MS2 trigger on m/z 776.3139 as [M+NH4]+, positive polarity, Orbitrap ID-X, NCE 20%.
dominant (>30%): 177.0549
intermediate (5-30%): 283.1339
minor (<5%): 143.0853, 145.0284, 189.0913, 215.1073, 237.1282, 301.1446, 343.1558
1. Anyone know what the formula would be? C38H46O16
2. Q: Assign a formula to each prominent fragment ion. 301.1446 C18H21O4+, 283.1339 C18H19O3+, 189.0913 C12H13O2+, 177.0549 C10H9O3+
3. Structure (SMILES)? O=C(C)OC1CC(OC(=O)C=Cc2ccc(OC3OC(CO)C(O)C(O)C3O)c(OC)c2)C2CCC3C(=O)OC(c4ccoc4)CC3(C)C2C1OC(C)=O
